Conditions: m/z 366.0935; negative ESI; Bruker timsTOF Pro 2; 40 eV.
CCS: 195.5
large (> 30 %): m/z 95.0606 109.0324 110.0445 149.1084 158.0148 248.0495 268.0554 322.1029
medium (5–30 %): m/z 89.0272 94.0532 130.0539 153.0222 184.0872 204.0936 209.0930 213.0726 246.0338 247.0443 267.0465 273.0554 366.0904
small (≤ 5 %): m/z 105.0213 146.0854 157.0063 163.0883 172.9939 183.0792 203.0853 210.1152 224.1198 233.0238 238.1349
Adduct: [M-H]-
Which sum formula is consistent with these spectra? C16H18FN3O4S
Please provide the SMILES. CCc1nc(S(=O)(=O)Nc2ccc(C(=O)O)cc2F)cn1CC1CC1
